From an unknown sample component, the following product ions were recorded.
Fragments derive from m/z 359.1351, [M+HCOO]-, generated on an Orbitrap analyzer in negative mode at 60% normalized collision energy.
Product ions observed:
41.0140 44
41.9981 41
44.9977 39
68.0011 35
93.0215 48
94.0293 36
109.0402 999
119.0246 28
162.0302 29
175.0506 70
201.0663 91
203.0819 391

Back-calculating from [M+HCOO]-, 359.1351 - 44.9982 yields a neutral mass of 314.1369 Da.
How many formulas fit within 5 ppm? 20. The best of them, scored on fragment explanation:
C10H19N8O2P +0.1 ppm, 100%
C9H15FN10O2 +1.7 ppm, 100%
C16H18N4O3 -3.2 ppm, 100%
Fragment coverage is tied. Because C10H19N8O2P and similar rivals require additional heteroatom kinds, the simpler C16H18N4O3 is chosen (-3.2 ppm; RDBE 10).
Peak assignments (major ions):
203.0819 C11H11N2O2-, loss of C6H8N2O3
201.0663 C11H9N2O2-, loss of C6H10N2O3
175.0506 C9H7N2O2-, loss of C8H12N2O3
109.0402 C5H5N2O-, loss of C12H14N2O4
41.0140 CHN2-, loss of C16H18N2O5
The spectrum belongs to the C16H18N4O3 compound O=C(c1cncc(O)c1)N1CCCCC1c1noc(C2CC2)n1.
